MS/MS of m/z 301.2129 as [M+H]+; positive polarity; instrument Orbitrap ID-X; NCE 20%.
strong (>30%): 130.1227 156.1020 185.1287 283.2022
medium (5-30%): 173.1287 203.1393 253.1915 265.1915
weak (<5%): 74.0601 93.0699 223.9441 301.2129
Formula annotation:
C15H28N2O4
Which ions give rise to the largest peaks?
283.2022 C15H27N2O3+; 185.1287 C9H17N2O2+; 156.1020 C8H14NO2+
SMILES:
CC(C)C1CN(C(=O)NCCC2(O)CCOCC2)CCO1
